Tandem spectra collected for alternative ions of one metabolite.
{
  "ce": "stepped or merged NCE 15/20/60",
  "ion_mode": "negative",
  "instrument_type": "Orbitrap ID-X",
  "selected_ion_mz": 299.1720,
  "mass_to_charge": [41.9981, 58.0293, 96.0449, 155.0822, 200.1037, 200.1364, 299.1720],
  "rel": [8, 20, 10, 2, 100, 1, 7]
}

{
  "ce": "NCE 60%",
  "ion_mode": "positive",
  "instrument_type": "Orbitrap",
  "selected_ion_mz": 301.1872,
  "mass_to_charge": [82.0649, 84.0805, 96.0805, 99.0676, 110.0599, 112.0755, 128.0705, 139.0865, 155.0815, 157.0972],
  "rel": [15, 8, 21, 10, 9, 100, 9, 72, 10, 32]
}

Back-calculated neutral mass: 300.1793 from 299.1720 as [M-H]-; 300.1799 from 301.1872 as [M+H]+.
What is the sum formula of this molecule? C13H24N4O4. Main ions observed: from the [M+H]+ precursor, 157.0972 C7H13N2O2+; 139.0865 C7H11N2O+; 112.0755 C6H10NO+; 96.0805 C6H10N+; 82.0649 C5H8N+. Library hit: 1-{2-[(butylcarbamoyl)amino]-2-oxoethyl}-3-hydroxypiperidine-3-carboxamide. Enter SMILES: CCCCNC(=O)NC(=O)CN1CCCC(O)(C(N)=O)C1.
